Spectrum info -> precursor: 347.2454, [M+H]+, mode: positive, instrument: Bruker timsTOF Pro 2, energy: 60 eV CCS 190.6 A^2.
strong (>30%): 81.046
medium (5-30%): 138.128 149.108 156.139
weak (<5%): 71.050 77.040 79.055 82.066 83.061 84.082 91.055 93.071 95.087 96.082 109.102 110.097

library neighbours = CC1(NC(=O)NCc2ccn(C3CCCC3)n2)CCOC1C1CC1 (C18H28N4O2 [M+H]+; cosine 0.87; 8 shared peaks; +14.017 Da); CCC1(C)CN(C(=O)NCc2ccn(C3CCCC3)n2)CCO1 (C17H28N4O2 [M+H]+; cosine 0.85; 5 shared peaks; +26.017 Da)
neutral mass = 346.2369
candidate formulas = C12H30N10S (+1.6 ppm), C19H30N4O2 (+3.6 ppm), C14H28F2N8 (-6.9 ppm), C18H34O6 (+7.5 ppm), C12H27FN10O (+8.1 ppm); 15 CHNOPSFCl formulas within 10 ppm
formula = C19H30N4O2
smiles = O=C(NCc1ccn(C2CCCC2)n1)N1CCC(C2CCCO2)CC1
name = N-[(1-cyclopentyl-1H-pyrazol-3-yl)methyl]-4-(oxolan-2-yl)piperidine-1-carboxamide
